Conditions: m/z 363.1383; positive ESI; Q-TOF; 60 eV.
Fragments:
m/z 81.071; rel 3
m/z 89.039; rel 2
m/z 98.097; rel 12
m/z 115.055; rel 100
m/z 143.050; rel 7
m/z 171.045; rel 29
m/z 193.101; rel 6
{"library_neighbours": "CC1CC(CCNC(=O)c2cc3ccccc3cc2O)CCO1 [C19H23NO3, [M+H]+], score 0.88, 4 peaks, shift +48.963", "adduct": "[M+H]+", "neutral_mass": "362.1300", "formula": "C18H22N2O4S", "precursor_ion": "C18H23N2O4S+", "name": "N-{[1-(3-hydroxynaphthalene-2-carbonyl)piperidin-2-yl]methyl}methanesulfonamide", "smiles": "CS(=O)(=O)NCC1CCCCN1C(=O)c1cc2ccccc2cc1O"}
